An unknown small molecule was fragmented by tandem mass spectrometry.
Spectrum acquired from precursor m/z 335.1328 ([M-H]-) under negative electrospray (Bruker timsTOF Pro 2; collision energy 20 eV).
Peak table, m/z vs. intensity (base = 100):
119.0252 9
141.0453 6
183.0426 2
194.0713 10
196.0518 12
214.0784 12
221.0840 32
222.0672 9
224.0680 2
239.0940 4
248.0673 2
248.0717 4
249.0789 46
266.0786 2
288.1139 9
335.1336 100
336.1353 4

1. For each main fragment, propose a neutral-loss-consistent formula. 288.1139 C15H15FN3O2-; 222.0672 C13H8N3O-; 221.0840 C10H10FN4O-; 196.0518 C11H6N3O-; 141.0453 C9H5N2-
2. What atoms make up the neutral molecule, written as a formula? C16H18F2N4O2
3. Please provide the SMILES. CCOC1CN(C(=O)Nc2cnn(-c3ccccc3)c2C(F)F)C1
4. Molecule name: N-[5-(difluoromethyl)-1-phenyl-1H-pyrazol-4-yl]-3-ethoxyazetidine-1-carboxamide
